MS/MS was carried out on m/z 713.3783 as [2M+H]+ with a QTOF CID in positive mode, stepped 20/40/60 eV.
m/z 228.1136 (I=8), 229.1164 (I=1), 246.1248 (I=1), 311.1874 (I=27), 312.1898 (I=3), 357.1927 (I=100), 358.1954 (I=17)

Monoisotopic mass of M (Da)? 356.1848
Which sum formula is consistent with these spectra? C19H24N4O3
Elucidated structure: C1CCCN(C(=O)c2nc(C)n(-c3ccccc3C(C)C)n2)C1C(=O)O
